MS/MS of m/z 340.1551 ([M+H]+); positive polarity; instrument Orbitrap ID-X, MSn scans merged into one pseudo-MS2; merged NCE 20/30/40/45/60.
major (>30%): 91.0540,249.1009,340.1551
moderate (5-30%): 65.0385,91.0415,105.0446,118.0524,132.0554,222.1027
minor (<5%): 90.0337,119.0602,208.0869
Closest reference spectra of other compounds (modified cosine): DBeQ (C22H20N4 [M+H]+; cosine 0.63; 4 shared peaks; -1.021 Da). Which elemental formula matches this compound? C21H17N5. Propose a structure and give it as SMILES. c1ccc(Cn2c3ccccc3n3c(Nc4ccccc4)nnc23)cc1.
